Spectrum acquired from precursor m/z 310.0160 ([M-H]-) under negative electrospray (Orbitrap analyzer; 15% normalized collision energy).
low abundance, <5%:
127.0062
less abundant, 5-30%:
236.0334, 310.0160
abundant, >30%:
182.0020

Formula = C11H10ClN5O2S
Rdbe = 9
Smiles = O=c1nc(SCC(=O)Nc2ccc(Cl)cn2)[nH]nc1C
